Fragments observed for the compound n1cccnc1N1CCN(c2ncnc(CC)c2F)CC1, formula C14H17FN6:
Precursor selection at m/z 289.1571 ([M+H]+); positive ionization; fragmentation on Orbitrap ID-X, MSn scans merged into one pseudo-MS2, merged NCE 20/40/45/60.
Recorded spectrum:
53.039/2
80.049/3
95.060/3
96.044/5
96.055/3
97.040/30
106.040/4
122.071/7
126.059/3
132.056/3
133.063/11
141.082/8
148.087/100
149.082/5
168.093/16
289.158/78
